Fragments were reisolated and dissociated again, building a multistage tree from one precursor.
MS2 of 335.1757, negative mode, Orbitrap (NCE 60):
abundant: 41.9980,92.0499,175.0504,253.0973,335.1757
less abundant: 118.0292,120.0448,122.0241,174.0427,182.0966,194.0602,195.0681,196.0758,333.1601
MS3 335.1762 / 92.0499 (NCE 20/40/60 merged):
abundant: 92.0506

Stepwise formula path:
C21H23N2O2-, minus C15H17NO2 gives C6H6N-
Which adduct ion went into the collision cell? [M-H]-. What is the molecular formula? C21H24N2O2. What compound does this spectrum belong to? 3-(benzoylamino)-N-cyclohexyl-N-methylbenzamide. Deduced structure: CN(C(=O)c1cccc(NC(=O)c2ccccc2)c1)C1CCCCC1.
